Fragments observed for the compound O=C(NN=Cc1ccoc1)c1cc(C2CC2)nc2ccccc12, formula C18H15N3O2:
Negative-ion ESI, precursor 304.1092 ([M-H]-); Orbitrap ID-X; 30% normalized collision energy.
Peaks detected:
168.082 / 100%; 276.115 / 100%; 79.030 / 93%; 107.025 / 56%; 41.998 / 56%; 108.033 / 55%; 304.110 / 54%; 249.104 / 46%; 80.014 / 30%; 277.098 / 29%; 65.998 / 29%; 222.092 / 22%
